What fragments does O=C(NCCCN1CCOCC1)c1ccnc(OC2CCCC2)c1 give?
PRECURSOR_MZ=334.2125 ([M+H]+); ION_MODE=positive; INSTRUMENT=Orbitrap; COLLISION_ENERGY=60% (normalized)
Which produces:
94.0283 : 4 <C5H4NO+>
108.0438 : 4 <C6H6NO+>
122.0231 : 100 <C6H4NO2+>
151.0496 : 23 <C7H7N2O2+>
179.0810 : 58 <C9H11N2O2+>
190.0857 : 3 <C11H12NO2+>
247.1437 : 2 <C14H19N2O2+>
